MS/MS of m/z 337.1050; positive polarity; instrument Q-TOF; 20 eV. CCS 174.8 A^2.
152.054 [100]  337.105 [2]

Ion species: [M+H]+
Which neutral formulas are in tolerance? C16H20N2O2S2 (+3.3 ppm), C21H14F2O2 (+4.6 ppm), C10H13N10O2P (+5.0 ppm), C10H23Cl2FN4OS (+7.0 ppm); 93 CHNOPSFCl formulas within 10 ppm
Determine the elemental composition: C16H20N2O2S2
Give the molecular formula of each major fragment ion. 152.054 C8H10NS+
Deduced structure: N(C1(c2nccs2)CCCC1)S(=O)(=O)c1cccc(CC)c1
